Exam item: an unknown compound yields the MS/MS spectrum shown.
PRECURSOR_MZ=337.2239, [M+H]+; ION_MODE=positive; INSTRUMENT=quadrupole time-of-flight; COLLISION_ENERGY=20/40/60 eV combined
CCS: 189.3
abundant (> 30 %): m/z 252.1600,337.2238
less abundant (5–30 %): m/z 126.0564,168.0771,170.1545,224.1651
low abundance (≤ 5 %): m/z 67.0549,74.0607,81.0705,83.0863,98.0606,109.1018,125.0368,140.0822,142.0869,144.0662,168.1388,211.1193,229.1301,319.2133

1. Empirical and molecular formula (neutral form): C17H28N4O3
2. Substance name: 1-(2-cyclohexylmorpholin-4-yl)-3-[3-(dimethylamino)-1,2,4-oxadiazol-5-yl]propan-1-one
3. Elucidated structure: CN(C)c1noc(CCC(=O)N2CCOC(C3CCCCC3)C2)n1
